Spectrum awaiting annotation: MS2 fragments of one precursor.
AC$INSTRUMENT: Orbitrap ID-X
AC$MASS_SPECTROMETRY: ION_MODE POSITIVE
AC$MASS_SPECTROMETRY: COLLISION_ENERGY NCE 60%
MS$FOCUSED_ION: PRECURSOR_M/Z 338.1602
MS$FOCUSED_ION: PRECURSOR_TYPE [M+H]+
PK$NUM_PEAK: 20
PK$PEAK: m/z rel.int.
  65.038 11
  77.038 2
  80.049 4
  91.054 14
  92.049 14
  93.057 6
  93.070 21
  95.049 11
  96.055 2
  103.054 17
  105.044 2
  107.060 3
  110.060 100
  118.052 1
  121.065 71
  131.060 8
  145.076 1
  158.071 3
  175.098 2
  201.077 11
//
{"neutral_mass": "337.1539", "fragments": "121.065 C8H9O+, 103.054 C8H7+, 93.070 C7H9+, 92.049 C6H6N+, 91.054 C7H7+", "formula": "C18H19N5O2", "rdbe": "12", "groups": "phenol; urea; benzene ring; pyridine; pyrazole", "smiles": "O=C(NCCc1ccc(O)cc1)Nc1ccn(Cc2ccccn2)n1"}
